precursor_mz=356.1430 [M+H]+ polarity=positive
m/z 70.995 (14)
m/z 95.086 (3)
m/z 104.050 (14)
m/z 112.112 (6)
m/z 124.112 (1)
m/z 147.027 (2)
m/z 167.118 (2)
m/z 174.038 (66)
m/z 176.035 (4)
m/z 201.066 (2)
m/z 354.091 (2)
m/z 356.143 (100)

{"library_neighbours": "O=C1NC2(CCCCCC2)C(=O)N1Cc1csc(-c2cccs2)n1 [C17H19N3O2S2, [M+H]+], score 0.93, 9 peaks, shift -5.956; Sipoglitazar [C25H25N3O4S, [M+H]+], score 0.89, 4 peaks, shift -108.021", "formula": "C19H21N3O2S", "fragments": "174.038 C10H8NS+, 112.112 C7H14N+, 104.050 C7H6N+, 95.086 C7H11+", "name": "6-methyl-3-[(2-phenyl-1,3-thiazol-4-yl)methyl]-1,3-diazaspiro[4.5]decane-2,4-dione", "smiles": "CC1CCCCC12NC(=O)N(Cc1csc(-c3ccccc3)n1)C2=O", "instrument": "Bruker timsTOF Pro 2", "collision_energy": "20/40/60 eV combined", "ccs": "183.8"}
